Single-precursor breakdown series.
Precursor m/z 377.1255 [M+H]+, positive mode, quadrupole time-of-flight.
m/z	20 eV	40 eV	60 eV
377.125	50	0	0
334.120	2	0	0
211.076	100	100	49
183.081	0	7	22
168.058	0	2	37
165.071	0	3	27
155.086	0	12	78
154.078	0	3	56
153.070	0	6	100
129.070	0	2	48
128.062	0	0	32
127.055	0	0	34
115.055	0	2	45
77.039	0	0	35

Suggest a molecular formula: C20H16N4O4
Give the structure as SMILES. n1c(-c2cn(C)c(=O)[nH]c2=O)noc1-c1ccc(Oc2ccccc2)cc1C
What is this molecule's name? 1-methyl-5-[5-(2-methyl-4-phenoxyphenyl)-1,2,4-oxadiazol-3-yl]-1,2,3,4-tetrahydropyrimidine-2,4-dione
